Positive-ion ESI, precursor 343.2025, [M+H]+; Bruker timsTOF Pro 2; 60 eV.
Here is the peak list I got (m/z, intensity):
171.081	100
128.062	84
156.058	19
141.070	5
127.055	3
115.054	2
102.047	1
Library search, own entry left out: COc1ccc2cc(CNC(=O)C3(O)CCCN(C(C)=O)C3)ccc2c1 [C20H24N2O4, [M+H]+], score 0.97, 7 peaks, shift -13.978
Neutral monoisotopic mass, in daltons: 342.1943
Which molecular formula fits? C20H26N2O3
Annotate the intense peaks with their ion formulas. 171.081 C12H11O+; 156.058 C11H8O+; 141.070 C11H9+; 128.062 C10H8+; 127.055 C10H7+
Proposed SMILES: C(c1ccc2cc(OC)ccc2c1)N1CCCC(O)(CC(=O)NC)C1
